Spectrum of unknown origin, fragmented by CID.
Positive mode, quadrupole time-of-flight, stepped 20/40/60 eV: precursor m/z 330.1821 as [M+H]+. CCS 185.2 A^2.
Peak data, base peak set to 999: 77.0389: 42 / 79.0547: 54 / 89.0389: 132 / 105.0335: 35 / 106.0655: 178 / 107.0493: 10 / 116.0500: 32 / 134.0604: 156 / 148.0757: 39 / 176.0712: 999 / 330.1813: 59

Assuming [M+H]+, what neutral mass results? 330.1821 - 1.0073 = 329.1748 Da.
Tolerance 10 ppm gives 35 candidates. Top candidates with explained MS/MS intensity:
C11H23N9OS +0.6 ppm, 100%
C18H23N3O3 +2.7 ppm, 100%
C12H24N7O2P +5.8 ppm, 100%
C11H20FN9O2 +7.4 ppm, 100%
Rather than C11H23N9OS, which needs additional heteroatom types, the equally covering C18H23N3O3 is selected (+2.7 ppm, RDBE 9).
The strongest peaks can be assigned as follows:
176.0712 C10H10NO2+, loss of C8H14N2O
148.0757 C9H10NO+, loss of C9H14N2O2
134.0604 C8H8NO+, loss of C10H16N2O2
116.0500 C8H6N+, loss of C10H18N2O3
106.0655 C7H8N+, loss of C11H16N2O3
105.0335 C7H5O+, loss of C11H19N3O2; benzoyl
89.0389 C7H5+, loss of C11H19N3O3
79.0547 C6H7+, loss of C12H17N3O3
77.0389 C6H5+, loss of C12H19N3O3; phenyl
Substructure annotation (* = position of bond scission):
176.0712 *C(=O)c1ccc(CNC(C)=O)cc1
148.0757 *c1ccc(CNC(C)=O)cc1
106.0655 *NCc1ccc(*)cc1
105.0335 *C(=O)c1ccc(*)cc1
Answer: C18H23N3O3, C=CCN1CCC(N(C)C(=O)c2ccc(CNC(C)=O)cc2)C1=O
Without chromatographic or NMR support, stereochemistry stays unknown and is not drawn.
